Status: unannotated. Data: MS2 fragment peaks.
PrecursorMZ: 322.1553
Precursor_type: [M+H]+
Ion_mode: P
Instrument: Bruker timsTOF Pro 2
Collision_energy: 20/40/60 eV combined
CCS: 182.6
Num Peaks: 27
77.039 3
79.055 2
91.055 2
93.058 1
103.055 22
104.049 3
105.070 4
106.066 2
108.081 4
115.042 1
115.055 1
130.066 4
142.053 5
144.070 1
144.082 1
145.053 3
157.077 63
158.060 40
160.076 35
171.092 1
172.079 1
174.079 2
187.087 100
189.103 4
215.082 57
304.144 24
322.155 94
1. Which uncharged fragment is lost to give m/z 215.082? C7H9N
2. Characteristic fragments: 91.055 = benzyl/tropylium, 77.039 = phenyl
3. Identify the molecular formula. C19H19N3O2
4. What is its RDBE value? 12
5. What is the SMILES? CCc1ccc2nc(CC(=O)Nc3ccc(C)cc3)[nH]c(=O)c2c1
